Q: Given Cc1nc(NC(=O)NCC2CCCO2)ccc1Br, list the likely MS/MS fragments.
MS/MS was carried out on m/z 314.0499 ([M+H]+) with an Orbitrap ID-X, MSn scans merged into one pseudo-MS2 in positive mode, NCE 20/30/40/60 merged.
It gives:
strong (>30%): 102.091 142.949 186.987 187.971 212.966
medium (5-30%): 63.023 85.065 90.034 91.042 108.068 169.960 314.050
